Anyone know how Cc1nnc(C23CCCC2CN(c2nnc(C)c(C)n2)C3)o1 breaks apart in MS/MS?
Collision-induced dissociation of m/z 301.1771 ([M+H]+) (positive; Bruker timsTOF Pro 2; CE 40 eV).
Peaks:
MZ: 301.178 abundance: 0.60 id: C15H21N6O+
MZ: 260.151 abundance: 0.17
MZ: 244.156 abundance: 0.20
MZ: 217.145 abundance: 0.62 id: C12H17N4+
MZ: 200.118 abundance: 0.08 id: C12H14N3+
MZ: 188.115 abundance: 0.06
MZ: 175.098 abundance: 0.06 id: C9H11N4+
MZ: 165.103 abundance: 0.20 id: C9H13N2O+
MZ: 151.097 abundance: 0.20 id: C7H11N4+
MZ: 137.082 abundance: 1.00 id: C6H9N4+
MZ: 135.092 abundance: 0.09 id: C8H11N2+
MZ: 125.083 abundance: 0.51 id: C5H9N4+
MZ: 118.066 abundance: 0.07
MZ: 110.072 abundance: 0.24 id: C5H8N3+
MZ: 108.081 abundance: 0.06 id: C7H10N+
MZ: 93.070 abundance: 0.19 id: C7H9+
MZ: 91.055 abundance: 0.12 id: C7H7+
MZ: 81.070 abundance: 0.13 id: C6H9+
MZ: 79.055 abundance: 0.06 id: C6H7+
MZ: 77.039 abundance: 0.10
CCS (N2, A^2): 171.3
